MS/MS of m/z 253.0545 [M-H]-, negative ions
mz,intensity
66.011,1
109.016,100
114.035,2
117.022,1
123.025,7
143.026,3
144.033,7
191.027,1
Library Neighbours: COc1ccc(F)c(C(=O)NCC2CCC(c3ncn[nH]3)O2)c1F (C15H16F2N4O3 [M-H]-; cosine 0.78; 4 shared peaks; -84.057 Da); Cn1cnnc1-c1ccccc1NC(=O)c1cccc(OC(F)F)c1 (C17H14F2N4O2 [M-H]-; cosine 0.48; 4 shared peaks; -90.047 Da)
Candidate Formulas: C10H8F2N4O2 (+1.0 ppm), C13H10N4S (-3.3 ppm), C13H15FS2 (+7.3 ppm); 23 CHNOPSFCl formulas within 10 ppm
Formula: C10H8F2N4O2
Fragments: 123.025 C7H4FO-; 109.016 C3HN4O-
Smiles: O=C(Nc1nnc[nH]1)c1ccc(OC(F)F)cc1
Instrument: Bruker timsTOF Pro 2
Collision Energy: 60 eV
Ccs: 149.7
